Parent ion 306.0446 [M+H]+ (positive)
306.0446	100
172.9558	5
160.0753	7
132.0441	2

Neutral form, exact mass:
305.0374
Which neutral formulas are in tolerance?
C16H13Cl2NO (-0.3 ppm), C6H11Cl2F2N7O (+1.0 ppm), C11H12FNO6S (+1.3 ppm), C8H13F2NO7S (-2.5 ppm); 30 CHNOPSFCl formulas within 5 ppm
Which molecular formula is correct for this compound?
C16H13Cl2NO
Structural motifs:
amide, benzene ring, aryl chloride
Annotated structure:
c1ccc2c(c1)CCCN2C(=O)c1c(Cl)cccc1Cl
MS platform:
Orbitrap ID-X
Collision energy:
20% (normalized)
